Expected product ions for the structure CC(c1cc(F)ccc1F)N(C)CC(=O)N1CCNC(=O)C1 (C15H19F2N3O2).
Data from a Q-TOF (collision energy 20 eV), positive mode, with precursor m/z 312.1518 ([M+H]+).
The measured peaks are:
s (> 30 %)	172.1088 [C7H14N3O2+]; 312.1520 [C15H20F2N3O2+]
m (5–30 %)	101.0715 [C4H9N2O+]; 141.0517 [C8H7F2+]; 155.0829 [C7H11N2O2+]; 184.0932 [C10H12F2N+]
